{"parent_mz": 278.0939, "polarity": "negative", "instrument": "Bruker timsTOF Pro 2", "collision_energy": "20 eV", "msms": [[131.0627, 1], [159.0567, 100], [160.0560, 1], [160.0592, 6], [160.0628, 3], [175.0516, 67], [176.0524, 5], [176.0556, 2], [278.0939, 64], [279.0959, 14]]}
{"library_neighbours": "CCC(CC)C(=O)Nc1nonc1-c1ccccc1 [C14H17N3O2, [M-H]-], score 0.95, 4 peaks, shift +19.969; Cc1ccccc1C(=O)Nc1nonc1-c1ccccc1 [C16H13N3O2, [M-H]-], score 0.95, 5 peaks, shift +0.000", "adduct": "[M-H]-", "candidate_formulas": "C9H13N9S (-1.0 ppm), C16H13N3O2 (+1.4 ppm), C13H14FN3O3 (-2.7 ppm), C8H17N5O4S (+3.8 ppm), C10H15F2N3O4 (-6.8 ppm); 25 CHNOPSFCl formulas within 10 ppm", "formula": "C16H13N3O2", "smiles": "O=C(Cc1ccccc1)Nc1nonc1-c1ccccc1"}
